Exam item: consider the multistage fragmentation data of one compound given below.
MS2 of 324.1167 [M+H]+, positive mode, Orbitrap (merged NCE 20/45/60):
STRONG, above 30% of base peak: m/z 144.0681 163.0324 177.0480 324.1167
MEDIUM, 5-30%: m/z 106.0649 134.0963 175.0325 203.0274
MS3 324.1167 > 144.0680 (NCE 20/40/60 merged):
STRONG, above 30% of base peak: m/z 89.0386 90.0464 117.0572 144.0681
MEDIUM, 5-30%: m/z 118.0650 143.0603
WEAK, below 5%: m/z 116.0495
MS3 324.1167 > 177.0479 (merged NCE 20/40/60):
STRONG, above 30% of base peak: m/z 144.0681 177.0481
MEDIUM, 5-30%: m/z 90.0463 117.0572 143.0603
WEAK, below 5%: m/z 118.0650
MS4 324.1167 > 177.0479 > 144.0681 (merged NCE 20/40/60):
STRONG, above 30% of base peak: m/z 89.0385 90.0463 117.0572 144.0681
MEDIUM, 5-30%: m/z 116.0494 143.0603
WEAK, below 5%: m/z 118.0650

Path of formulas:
C18H18N3OS+ -(C9H9NO)-> C9H9N2S+ -(HS)-> C9H8N2+
Top-ranked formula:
C18H17N3OS
Q: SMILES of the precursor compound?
C(C)c1ccc(NC(=O)CSc2ncnc3ccccc23)cc1
